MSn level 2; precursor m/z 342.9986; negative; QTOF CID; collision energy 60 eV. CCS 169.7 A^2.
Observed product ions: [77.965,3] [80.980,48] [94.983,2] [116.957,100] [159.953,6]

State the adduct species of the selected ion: [M-H]-. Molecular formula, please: C13H13ClN2O3S2. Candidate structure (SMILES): NC(=O)C(Cc1ccccc1)NS(=O)(=O)c1ccc(Cl)s1. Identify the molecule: 2-(5-chlorothiophene-2-sulfonamido)-3-phenylpropanamide.
